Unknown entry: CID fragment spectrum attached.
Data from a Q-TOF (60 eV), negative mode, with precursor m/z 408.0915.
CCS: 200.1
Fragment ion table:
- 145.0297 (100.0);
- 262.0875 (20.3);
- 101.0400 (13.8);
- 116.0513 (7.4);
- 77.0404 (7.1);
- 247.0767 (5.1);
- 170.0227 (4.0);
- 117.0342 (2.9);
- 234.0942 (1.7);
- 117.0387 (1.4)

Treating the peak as [M-H]- leaves a neutral of 408.0915 + 1.0073 = 409.0988 Da.
Accurate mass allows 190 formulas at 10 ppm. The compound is C22H19NO5S (+0.9 ppm, 14 rings plus double bonds).
Fragments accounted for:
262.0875 C17H12NO2-, loss of C5H6O3S
247.0767 C17H11O2-, loss of C5H7NO3S
145.0297 C9H5O2-, loss of C13H13NO3S
116.0513 C8H6N-, loss of C14H12O5S
101.0400 C8H5-, loss of C14H13NO5S
77.0404 C6H5-, loss of C16H13NO5S
Product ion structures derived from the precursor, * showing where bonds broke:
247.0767 *c1oc2ccccc2c(=O)c1C(*)c1ccc(C)cc1
145.0297 *c1oc2ccccc2c(=O)c1*
101.0400 *C(*)c1ccc(C)cc1
77.0404 *c1ccc(*)cc1
Confirmed: Cc1ccc(C2c3c(oc4ccccc4c3=O)C(=O)N2C2CCS(=O)(=O)C2)cc1 (C22H19NO5S).
